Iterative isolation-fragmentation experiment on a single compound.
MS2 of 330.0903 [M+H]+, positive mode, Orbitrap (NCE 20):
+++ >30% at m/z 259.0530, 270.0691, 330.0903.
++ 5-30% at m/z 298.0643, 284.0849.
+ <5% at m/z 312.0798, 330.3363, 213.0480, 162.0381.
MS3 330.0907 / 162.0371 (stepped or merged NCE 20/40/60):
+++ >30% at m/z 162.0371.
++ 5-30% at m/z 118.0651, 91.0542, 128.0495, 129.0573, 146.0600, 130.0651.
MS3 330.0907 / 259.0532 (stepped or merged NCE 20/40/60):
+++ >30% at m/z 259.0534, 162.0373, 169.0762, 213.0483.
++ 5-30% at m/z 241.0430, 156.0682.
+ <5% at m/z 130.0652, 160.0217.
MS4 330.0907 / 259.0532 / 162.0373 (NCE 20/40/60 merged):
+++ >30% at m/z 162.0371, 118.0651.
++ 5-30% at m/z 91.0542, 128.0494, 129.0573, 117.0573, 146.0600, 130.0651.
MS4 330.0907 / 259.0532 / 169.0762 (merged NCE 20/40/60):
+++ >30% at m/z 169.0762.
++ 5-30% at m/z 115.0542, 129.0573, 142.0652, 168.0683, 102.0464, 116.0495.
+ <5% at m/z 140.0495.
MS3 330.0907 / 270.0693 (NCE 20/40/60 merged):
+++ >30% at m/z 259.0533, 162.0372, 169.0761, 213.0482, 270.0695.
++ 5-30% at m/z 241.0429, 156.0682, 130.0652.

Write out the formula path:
C16H16N3O3S+, minus C2H4O2 gives C14H12N3OS+
{"formula": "C16H15N3O3S", "smiles": "COC(=O)CNC(=O)c1csc(-c2cc3ccccc3n2C)n1"}
